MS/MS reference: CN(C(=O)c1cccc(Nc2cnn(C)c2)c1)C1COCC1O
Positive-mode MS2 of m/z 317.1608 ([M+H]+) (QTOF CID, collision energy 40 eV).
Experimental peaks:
INTENSE (above 30% of base peak): 172.0876, 200.0821, 155.0610 | MODERATE (5-30%): 145.0767, 157.0643, 317.1605, 171.0804, 131.0616, 104.0502, 118.0659 | FAINT (below 5%): 116.0500, 174.1022
CCS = 177.6
